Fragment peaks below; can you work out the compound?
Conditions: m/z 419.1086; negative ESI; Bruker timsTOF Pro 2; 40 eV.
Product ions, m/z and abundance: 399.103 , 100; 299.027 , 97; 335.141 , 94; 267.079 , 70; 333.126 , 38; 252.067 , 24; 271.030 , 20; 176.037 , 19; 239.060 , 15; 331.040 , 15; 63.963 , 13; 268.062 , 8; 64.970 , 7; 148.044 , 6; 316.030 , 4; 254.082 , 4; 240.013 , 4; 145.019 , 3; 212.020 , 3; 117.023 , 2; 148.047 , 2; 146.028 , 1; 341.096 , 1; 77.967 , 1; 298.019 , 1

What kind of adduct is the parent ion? [M-H]-. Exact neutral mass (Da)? 420.1155. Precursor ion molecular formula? C20H20FN2O5S-. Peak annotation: 399.103 C20H19N2O5S-, 331.040 C15H11N2O5S-, 252.067 C15H10NO3-, 64.970 HO2S-, 63.963 O2S-. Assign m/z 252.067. C15H10NO3-. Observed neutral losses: FH (hydrogen fluoride) to 399.103. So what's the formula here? C20H21FN2O5S. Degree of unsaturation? 11. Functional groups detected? ester; amide; methoxy; sulfonamide; benzene ring; aryl fluoride. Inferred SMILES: COC(=O)c1ccc(F)c(NC(=O)c2cccc(S(=O)(=O)NC3CCCC3)c2)c1.
